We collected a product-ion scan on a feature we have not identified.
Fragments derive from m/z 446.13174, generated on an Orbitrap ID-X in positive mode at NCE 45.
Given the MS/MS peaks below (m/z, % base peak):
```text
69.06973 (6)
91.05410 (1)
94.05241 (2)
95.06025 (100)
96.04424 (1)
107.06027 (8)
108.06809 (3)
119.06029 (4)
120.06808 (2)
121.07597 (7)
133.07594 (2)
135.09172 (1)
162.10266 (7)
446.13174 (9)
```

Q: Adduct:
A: [M+H]+
Q: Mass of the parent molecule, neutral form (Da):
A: 445.1242
Q: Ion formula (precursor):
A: C20H24N5O3S2+
Q: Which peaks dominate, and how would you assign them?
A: 162.10266 C9H12N3+, 121.07597 C7H9N2+, 119.06029 C7H7N2+, 108.06809 C6H8N2+, 107.06027 C6H7N2+, 95.06025 C5H7N2+, 69.06973 C5H9+
Q: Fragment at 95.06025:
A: C5H7N2+
Q: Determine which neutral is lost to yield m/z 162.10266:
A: C11H12N2O3S2
Q: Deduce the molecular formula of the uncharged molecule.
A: C20H23N5O3S2
Q: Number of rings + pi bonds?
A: 12
Q: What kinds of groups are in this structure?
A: aniline nitrogen; sulfonamide; pyridine; piperazine; thiophene
Q: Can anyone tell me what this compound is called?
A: 1-{[4-(5-CYCLOPENTYL-1,2,4-OXADIAZOL-3-YL)THIOPHEN-2-YL]SULFONYL}-4-(PYRIDIN-2-YL)PIPERAZINE
Q: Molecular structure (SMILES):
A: O=S(=O)(c1cc(-c2noc(C3CCCC3)n2)cs1)N1CCN(c2ccccn2)CC1
